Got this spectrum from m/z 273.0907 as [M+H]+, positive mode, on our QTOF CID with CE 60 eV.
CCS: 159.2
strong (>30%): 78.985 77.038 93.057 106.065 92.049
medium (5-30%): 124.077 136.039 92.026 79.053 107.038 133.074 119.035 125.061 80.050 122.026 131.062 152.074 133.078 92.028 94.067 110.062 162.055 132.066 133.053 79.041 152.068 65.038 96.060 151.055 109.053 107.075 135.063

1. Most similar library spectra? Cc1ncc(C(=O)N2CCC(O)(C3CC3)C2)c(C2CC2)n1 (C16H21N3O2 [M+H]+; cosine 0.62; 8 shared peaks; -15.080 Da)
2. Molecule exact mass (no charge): 272.0831
3. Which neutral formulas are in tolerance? C11H13F5O2 (-0.5 ppm), C11H16N2O4S (+1.3 ppm), C6H11F3N6O3 (-3.9 ppm), C8H14F2N2O6 (+5.3 ppm), C10H19F2O2PS (+8.4 ppm); 39 CHNOPSFCl formulas within 10 ppm
4. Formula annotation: C11H16N2O4S
5. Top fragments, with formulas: 136.039 C7H6NO2+; 124.077 C7H10NO+; 106.065 C7H8N+; 92.049 C6H6N+; 92.026 C6H4O+; 79.053 C6H7+; 78.985 CH3O2S+; 77.038 C6H5+
6. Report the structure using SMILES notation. COc1cccc(NC(=O)CN(C)S(C)(=O)=O)c1
